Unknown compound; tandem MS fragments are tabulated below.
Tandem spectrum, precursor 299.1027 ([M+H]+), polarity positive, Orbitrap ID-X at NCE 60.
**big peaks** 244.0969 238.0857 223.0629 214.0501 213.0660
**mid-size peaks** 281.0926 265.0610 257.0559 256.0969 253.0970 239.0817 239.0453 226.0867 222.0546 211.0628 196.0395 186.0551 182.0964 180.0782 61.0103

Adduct [M+H]+ -> M = 299.1027 - 1.0073 = 298.0954 Da
How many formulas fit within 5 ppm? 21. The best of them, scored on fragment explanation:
C16H14N2O4 +0.2 ppm, 86%
C8H16ClFN6O3 -0.7 ppm, 77%
C14H16F2N2OS +0.9 ppm, 61%
The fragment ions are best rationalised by C16H14N2O4 (delta +0.2 ppm, RDBE 11).
Explaining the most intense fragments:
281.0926 C16H13N2O3+, loss of water (H2O)
256.0969 C15H14NO3+, loss of CHNO
253.0970 C15H13N2O2+, loss of formic acid (or H2O + CO) (CH2O2)
238.0857 C15H12NO2+, loss of CH3NO2
223.0629 C14H9NO2+, loss of C2H6NO2
214.0501 C12H8NO3+, loss of C4H7NO
213.0660 C12H9N2O2+, loss of C4H6O2
Thus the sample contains amlexanox (C16H14N2O4), drawn as CC(C)c1ccc2oc3nc(N)c(C(=O)O)cc3c(=O)c2c1.
Chemical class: Organoheterocyclic compounds > Benzopyrans > 1-benzopyrans
